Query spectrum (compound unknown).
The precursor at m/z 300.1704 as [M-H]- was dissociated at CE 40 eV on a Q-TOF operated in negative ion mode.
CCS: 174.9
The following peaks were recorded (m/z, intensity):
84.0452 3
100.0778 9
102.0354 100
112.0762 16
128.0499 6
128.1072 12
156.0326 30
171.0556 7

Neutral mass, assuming [M-H]-: 300.1704 + 1.0073 = 301.1777 Da.
Taking C17H23N3O2 from the 16 candidates at 10 ppm (-4.5 ppm error, RDBE 8).
Fragments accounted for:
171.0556 C10H7N2O-, loss of C7H15NO
156.0326 C9H4N2O-, loss of C8H18NO
128.1072 C7H14NO-, loss of C10H8N2O
128.0499 C9H6N-, loss of C8H16N2O2
112.0762 C6H10NO-, loss of C11H12N2O
102.0354 C7H4N-, loss of C10H18N2O2
100.0778 C5H10NO-, loss of C12H12N2O
Substructure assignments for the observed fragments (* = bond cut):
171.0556 *C(=O)NC(C)c1cccc(C#N)c1
156.0326 *C(=O)NC(*)c1cccc(C#N)c1
128.1072 *N1CCCC(C)(O)CC1
128.0499 *C(C)c1cccc(C#N)c1
So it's CC(NC(=O)N1CCCC(C)(O)CC1)c1cccc(C#N)c1, which fits C17H23N3O2.
